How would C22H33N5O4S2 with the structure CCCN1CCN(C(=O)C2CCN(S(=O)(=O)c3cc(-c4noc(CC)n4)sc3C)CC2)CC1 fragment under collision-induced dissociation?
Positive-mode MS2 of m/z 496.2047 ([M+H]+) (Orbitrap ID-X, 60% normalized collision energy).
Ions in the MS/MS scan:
	mz[57.0332]=13
	mz[82.0647]=28
	mz[86.0959]=14
	mz[129.1381]=77
	mz[137.0164]=21
	mz[193.0427]=20
	mz[209.0374]=45
	mz[257.0045]=100
